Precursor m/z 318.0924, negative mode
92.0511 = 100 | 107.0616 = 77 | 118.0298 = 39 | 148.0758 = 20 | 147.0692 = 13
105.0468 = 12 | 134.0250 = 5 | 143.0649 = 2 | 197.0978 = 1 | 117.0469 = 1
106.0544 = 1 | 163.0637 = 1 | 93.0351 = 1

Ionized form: [M-H]-
Monoisotopic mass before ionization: 319.0991
Which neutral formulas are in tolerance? C15H17N3O3S (+1.9 ppm), C14H22ClNO3S (-3.8 ppm), C7H22ClN7OS2 (-6.0 ppm), C7H13F4N7O3 (-6.0 ppm), C10H21ClF2N3O2P (-9.8 ppm); 60 CHNOPSFCl formulas within 10 ppm
Assigned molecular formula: C15H17N3O3S
Major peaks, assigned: 148.0758 C9H10NO-; 147.0692 C9H9NO-; 118.0298 C7H4NO-; 107.0616 C6H7N2-; 92.0511 C6H6N-
Structure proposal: Cc1ccc(NS(=O)(=O)c2ccc(NC(=O)CC)cc2)nc1
Which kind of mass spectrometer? Bruker timsTOF Pro 2
Which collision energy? 60 eV
CCS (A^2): 178.8
